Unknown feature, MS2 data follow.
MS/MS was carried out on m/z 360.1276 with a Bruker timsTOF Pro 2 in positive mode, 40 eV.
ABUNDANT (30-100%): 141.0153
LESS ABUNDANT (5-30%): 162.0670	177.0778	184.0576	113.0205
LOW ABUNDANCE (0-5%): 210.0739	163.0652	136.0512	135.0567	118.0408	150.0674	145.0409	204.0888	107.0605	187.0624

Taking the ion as [M+H]+, the neutral mass is 360.1276 - 1.0073 = 359.1203 Da.
A 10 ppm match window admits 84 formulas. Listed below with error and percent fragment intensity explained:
C14H16F3N5O3 -0.6 ppm, 100%
C17H15F2N5O2 +2.6 ppm, 100%
C10H18N9O4P -4.5 ppm, 100%
Fragment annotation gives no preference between C17H15F2N5O2 and C14H16F3N5O3; C17H15F2N5O2 is the formula (+2.6 ppm, RDBE 12).
Working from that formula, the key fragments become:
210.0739 C11H10F2NO+, loss of C6H6N4O
184.0576 C9H8F2NO+, loss of C8H8N4O
141.0153 C7H3F2O+, loss of C10H13N5O
113.0205 C6H3F2+, loss of C11H13N5O2
Structural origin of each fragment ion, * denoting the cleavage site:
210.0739 *CCN(CC*)C(=O)c1c(F)cccc1F
141.0153 *C(=O)c1c(F)cccc1F
113.0205 *c1c(F)cccc1F
Solution: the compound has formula C17H15F2N5O2 and SMILES C1CN(c2ncnc3onc(C)c23)CCN1C(=O)c1c(F)cccc1F.
